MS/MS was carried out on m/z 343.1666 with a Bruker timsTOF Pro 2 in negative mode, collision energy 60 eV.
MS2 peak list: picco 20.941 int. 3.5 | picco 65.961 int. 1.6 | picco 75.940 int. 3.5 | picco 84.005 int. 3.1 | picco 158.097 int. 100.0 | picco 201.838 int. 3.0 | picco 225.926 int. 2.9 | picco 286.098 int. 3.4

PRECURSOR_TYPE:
[M-H]-
Neutral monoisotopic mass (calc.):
344.1736
Candidate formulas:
C19H24N2O4 (+0.8 ppm), C16H28ClF3O2 (+2.6 ppm), C10H29N6O3PS (-6.0 ppm), C11H25FN4O7 (+9.1 ppm), C22H26ClF (+9.2 ppm); 52 CHNOPSFCl formulas within 10 ppm
Formula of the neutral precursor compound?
C19H24N2O4
Does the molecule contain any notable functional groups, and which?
carboxylic acid, amide, benzene ring, indole
Which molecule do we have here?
4-{[2-(7-ethyl-1H-indol-3-yl)acetamido]methyl}oxane-4-carboxylic acid
Structure, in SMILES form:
N(CC1(C(=O)O)CCOCC1)C(=O)Cc1c[nH]c2c(CC)cccc12
